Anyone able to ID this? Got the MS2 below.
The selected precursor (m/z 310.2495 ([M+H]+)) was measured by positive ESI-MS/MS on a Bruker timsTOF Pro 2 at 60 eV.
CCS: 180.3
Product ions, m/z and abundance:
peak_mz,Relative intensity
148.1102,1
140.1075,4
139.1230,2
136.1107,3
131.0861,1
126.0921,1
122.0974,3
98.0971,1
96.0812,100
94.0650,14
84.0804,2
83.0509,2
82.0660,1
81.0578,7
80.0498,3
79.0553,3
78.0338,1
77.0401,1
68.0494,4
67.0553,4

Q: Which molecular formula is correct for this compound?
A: C17H31N3O2
Q: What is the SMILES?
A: CN1CCC(CC(=O)NC2CCCC2N2CCC(O)C2)CC1
